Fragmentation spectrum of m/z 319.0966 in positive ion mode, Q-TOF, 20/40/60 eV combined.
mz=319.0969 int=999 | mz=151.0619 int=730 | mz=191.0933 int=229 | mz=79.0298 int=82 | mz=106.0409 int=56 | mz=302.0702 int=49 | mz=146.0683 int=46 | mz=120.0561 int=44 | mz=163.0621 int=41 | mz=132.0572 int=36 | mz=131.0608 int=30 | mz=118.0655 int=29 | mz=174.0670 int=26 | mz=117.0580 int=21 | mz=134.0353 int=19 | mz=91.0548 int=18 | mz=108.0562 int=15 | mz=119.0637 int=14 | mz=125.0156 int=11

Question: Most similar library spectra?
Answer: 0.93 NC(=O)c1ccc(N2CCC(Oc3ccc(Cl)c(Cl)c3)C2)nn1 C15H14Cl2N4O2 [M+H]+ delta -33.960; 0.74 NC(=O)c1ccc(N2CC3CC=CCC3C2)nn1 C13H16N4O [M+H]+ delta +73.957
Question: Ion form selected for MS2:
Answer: [M+H]+
Question: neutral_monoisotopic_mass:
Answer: 318.0884
Question: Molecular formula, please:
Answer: C15H15ClN4O2
Question: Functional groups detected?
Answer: amide, benzene ring, pyrrolidine, aryl chloride
Question: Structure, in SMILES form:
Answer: NC(=O)c1ccc(N2CCC(Oc3cccc(Cl)c3)C2)nn1
